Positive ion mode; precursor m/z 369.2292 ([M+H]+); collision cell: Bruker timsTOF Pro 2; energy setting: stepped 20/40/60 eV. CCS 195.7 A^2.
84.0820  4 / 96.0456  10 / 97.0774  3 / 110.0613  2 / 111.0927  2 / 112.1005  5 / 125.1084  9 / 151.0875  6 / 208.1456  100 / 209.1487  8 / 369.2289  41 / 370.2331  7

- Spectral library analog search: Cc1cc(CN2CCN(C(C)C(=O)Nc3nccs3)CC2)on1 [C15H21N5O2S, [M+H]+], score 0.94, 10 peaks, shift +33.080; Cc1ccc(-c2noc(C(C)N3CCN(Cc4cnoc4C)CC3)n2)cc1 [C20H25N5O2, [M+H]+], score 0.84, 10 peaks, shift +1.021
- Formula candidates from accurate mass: C15H34Cl2N6 (-0.8 ppm), C18H29FN4O3 (-1.2 ppm), C21H28N4O2 (+1.9 ppm); 41 CHNOPSFCl formulas within 10 ppm
- Determine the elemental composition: C21H28N4O2
- Major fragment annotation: 208.1456 C11H18N3O+; 151.0875 C8H11N2O+; 125.1084 C7H13N2+; 112.1005 C6H12N2+; 97.0774 C5H9N2+; 96.0456 C5H6NO+; 84.0820 C5H10N+
- SMILES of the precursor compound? Cc1cc(CN2CCN(C(C)C(=O)N3CCc4ccccc4C3)CC2)on1
